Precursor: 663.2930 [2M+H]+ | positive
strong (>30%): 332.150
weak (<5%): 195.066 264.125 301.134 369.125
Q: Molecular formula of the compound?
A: C18H21NO5
Q: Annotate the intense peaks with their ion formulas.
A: 332.150 C18H22NO5+, 195.066 C10H11O4+
Q: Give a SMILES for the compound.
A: COc1ccc(C(=O)N2CCCC2c2ccco2)cc1OCCO
Q: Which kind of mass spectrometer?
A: Bruker timsTOF Pro 2
Q: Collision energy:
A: 20 eV
Q: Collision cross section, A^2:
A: 242.9
